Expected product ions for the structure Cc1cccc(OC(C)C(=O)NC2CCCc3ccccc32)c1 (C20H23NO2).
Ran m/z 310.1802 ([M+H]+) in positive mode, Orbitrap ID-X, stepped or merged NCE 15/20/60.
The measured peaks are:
91.0539	35	C7H7+
107.0852	13	C8H11+
109.0644	11	C7H9O+
131.0855	89	C10H11+
135.0804	100	C9H11O+
180.1025	60	C10H14NO2+
310.1808	5	C20H24NO2+
